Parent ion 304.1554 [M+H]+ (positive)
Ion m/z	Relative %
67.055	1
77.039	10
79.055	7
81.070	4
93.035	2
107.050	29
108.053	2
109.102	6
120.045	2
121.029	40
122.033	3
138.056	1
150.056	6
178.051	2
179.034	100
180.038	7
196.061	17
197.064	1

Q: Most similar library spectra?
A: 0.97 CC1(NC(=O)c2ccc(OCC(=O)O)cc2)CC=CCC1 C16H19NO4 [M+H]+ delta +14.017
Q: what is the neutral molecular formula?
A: C17H21NO4
Q: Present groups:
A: carboxylic acid; amide; benzene ring
Q: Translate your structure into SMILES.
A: O=C(O)COc1ccc(C(=O)NC2CCC=CCCC2)cc1
Q: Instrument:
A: Bruker timsTOF Pro 2
Q: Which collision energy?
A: 40 eV
